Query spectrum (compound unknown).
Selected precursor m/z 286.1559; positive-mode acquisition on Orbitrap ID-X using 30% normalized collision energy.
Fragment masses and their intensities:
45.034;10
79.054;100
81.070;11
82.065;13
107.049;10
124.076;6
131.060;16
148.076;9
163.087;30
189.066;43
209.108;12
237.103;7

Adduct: [M+H]+. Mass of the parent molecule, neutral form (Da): 285.1477. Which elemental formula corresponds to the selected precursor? C16H20N3O2+. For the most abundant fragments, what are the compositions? 209.108 C14H13N2+, 189.066 C10H9N2O2+, 163.087 C9H11N2O+, 131.060 C8H7N2+, 107.049 C7H7O+, 82.065 C5H8N+, 81.070 C6H9+, 79.054 C6H7+. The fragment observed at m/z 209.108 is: C14H13N2+. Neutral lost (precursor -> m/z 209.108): C2H7NO2. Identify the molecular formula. C16H19N3O2. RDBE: 9. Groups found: methoxy, primary amine, benzene ring. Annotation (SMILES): COCc1ccc(-c2noc(C3CC(N)C4CC34)n2)cc1.
